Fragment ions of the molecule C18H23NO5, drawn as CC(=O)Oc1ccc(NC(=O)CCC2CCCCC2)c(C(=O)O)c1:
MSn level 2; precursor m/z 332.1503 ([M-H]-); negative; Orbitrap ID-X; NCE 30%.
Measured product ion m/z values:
M/Z, relative abundance, label
332.1492, 32, C18H22NO5-
288.1595, 80, C17H22NO3-
245.1409, 6, 
194.0447, 14, C9H8NO4-
150.0552, 100, C8H8NO2-
137.0963, 26, C9H13O-
107.0369, 6, C6H5NO-
